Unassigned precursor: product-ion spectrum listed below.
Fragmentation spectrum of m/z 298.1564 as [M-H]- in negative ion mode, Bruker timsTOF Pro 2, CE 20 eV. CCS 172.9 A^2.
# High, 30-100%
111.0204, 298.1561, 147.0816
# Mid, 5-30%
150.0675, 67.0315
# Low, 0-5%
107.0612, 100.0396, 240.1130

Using [M-H]-, the arithmetic 298.1564 + 1.0073 gives 299.1637 Da for M.
23 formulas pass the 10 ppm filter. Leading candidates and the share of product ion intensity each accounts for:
C17H21N3O2 +1.0 ppm, 100%
C14H22FN3O3 -2.8 ppm, 99%
C15H26NO3P -4.5 ppm, 98%
C16H26ClNO2 -5.1 ppm, 92%
In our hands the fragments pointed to C17H21N3O2: +1.0 ppm, RDBE 9.
Main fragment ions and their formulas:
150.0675 C7H8N3O-, loss of C10H12O
147.0816 C10H11O-, loss of C7H9N3O
67.0315 C3H3N2-, loss of C14H17NO2
Cleavage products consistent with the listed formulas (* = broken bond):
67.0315 *c1cc[nH]n1
Final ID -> c1(C(=O)N2CC(c3cc(C)ccc3C)OCC2C)cc[nH]n1 | C17H21N3O2
